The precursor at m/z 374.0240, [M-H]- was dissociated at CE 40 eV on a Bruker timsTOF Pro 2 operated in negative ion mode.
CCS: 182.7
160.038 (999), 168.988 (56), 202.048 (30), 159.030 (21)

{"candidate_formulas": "C16H13ClF3NO2S (+1.4 ppm), C12H6FN9O3S (+3.8 ppm), C14H4F3N7O3 (-4.0 ppm), C15H5N9O2S (+6.9 ppm), C11H20Cl2N3O3PS (-7.3 ppm); 161 CHNOPSFCl formulas within 10 ppm", "formula": "C16H13ClF3NO2S", "name": "2-[(4-chlorophenyl)methanesulfinyl]-N-[4-(trifluoromethyl)phenyl]acetamide", "smiles": "O=C(CS(=O)Cc1ccc(Cl)cc1)Nc1ccc(C(F)(F)F)cc1"}
